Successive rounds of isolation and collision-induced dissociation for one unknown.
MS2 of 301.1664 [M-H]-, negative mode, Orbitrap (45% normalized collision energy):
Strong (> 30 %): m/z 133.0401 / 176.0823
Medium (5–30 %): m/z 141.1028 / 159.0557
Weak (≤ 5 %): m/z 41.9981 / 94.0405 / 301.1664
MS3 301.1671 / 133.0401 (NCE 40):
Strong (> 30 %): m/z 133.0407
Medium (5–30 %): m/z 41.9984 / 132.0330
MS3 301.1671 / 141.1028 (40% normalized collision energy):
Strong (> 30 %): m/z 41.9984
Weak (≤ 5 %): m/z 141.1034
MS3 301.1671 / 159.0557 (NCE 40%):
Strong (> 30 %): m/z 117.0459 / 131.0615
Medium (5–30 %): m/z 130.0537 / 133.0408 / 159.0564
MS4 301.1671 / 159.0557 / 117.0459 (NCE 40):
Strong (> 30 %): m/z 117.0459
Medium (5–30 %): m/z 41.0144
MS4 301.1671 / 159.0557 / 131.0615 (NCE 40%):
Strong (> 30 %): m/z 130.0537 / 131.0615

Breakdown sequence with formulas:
C16H21N4O2-, minus C9H16N2O gives C7H5N2O-
C16H21N4O2-, minus C9H8N2O gives C7H13N2O-
C16H21N4O2-, minus C7H14N2O gives C9H7N2O-, minus C2H2O gives C7H5N2-
C16H21N4O2-, minus C7H14N2O gives C9H7N2O-, minus CO gives C8H7N2-
Q: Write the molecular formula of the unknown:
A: C16H22N4O2
Q: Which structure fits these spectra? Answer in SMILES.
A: O=C(CCC1CCNC1)NCCn1c(=O)[nH]c2ccccc21
